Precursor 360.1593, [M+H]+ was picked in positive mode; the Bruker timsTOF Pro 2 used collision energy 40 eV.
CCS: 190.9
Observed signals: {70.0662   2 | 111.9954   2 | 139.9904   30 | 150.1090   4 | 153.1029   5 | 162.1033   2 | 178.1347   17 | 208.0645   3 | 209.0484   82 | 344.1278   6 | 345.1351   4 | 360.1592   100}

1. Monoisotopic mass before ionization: 359.1513
2. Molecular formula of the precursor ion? C18H23ClN5O+
3. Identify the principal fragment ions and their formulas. 345.1351 C17H20ClN5O+, 344.1278 C17H19ClN5O+, 209.0484 C10H10ClN2O+, 178.1347 C10H16N3+, 139.9904 C6H3ClNO+
4. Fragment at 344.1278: C17H19ClN5O+
5. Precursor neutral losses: CH3 (a methyl radical) to 345.1351
6. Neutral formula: C18H22ClN5O
7. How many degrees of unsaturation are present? 10
8. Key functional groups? amide; aniline nitrogen; pyridine; piperazine; pyrimidine; aryl chloride
9. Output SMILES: O=C(c1ccncc1Cl)N1CCN(c2cc(C)nc(C(C)C)n2)CC1
10. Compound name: 4-[4-(3-chloropyridine-4-carbonyl)piperazin-1-yl]-6-methyl-2-(propan-2-yl)pyrimidine
